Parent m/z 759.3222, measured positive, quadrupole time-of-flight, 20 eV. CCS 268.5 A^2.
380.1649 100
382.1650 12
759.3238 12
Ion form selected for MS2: [2M+H]+
Molecular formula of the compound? C18H25N3O4S
Ion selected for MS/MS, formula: C36H51N6O8S2+
